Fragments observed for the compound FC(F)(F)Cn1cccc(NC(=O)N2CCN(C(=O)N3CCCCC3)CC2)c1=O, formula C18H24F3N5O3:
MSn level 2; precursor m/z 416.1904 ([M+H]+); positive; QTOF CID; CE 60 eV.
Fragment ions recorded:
WEAK (up to 5%): 191.042 / 84.081 / 119.025 / 123.036 / 70.030 / 70.065 / 71.061 / 86.097 / 136.036
MEDIUM (5 to 30%): 113.073 / 143.042 / 179.025 / 85.077
STRONG (over 30%): 112.076 / 219.038 / 199.032 / 163.048 / 69.070
